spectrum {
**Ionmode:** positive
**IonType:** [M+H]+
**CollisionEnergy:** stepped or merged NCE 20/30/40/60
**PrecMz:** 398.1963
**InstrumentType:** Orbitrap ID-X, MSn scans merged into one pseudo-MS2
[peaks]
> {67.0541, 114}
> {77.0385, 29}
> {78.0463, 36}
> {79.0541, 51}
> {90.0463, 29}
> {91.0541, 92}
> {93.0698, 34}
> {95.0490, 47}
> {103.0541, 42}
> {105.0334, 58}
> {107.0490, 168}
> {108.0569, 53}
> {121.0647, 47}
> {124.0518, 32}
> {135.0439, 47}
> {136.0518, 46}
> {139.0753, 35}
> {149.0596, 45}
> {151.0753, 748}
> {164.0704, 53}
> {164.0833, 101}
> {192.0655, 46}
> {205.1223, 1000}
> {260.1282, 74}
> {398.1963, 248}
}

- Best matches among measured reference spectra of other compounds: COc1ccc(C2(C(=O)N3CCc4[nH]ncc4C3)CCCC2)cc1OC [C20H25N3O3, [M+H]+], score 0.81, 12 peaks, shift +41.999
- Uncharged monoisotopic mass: 397.1889
- Which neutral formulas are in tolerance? C23H27NO5 (+0.3 ppm), C11H27F4N7O2S (+1.8 ppm), C18H28ClN5O3 (+2.4 ppm), C20H28FNO6 (-2.6 ppm); 34 CHNOPSFCl formulas within 5 ppm
- Provide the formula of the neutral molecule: C23H27NO5
- Substructure-indicative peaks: 105.0334 = benzoyl
- Give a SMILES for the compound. CCOC(=O)c1ccc(NC(=O)C2(c3ccc(OC)c(OC)c3)CCCC2)cc1
